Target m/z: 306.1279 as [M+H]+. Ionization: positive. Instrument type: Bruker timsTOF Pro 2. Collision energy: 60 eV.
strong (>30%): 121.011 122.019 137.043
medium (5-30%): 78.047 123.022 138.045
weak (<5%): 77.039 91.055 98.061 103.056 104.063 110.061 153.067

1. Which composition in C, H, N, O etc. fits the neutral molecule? C15H19N3O2S
2. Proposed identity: 3-[(3,5-dimethyl-1,2-oxazol-4-yl)methyl]-1-{[4-(methylsulfanyl)phenyl]methyl}urea
3. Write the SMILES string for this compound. CSc1ccc(CNC(=O)NCc2c(C)noc2C)cc1
